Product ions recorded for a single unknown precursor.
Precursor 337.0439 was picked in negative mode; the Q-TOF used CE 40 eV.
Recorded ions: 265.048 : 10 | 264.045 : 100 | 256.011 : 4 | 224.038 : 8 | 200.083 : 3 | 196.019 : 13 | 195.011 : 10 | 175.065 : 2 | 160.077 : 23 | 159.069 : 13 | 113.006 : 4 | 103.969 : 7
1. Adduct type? [M-H]-
2. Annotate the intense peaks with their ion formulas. 224.038 C10H10NO3S-; 195.011 C9H7O3S-; 160.077 C10H10NO-; 113.006 C5H5OS-
3. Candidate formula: C13H14N4O3S2
4. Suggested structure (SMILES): Cc1nnc(NS(=O)(=O)c2ccc(NC(=O)C3CC3)cc2)s1
